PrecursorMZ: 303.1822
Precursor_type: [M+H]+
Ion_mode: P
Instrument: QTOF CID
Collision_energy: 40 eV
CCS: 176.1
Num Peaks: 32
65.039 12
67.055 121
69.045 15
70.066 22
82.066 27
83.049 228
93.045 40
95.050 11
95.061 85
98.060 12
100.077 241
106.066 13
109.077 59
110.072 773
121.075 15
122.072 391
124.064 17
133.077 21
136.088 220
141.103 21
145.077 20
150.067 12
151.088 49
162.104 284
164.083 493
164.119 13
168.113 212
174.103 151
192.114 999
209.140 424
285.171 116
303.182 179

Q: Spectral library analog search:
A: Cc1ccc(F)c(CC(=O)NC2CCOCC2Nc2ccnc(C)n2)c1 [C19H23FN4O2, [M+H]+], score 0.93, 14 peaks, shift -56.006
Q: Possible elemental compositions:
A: C16H22N4O2 (+2.1 ppm), C15H27ClN2O2 (-3.9 ppm), C11H23ClN8 (+5.0 ppm); 16 CHNOPSFCl formulas within 10 ppm
Q: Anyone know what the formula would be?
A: C16H22N4O2
Q: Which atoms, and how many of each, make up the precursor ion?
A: C16H23N4O2+
Q: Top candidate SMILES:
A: Cc1nccc(NC2COCCC2NC(=O)C2CC=CC2)n1
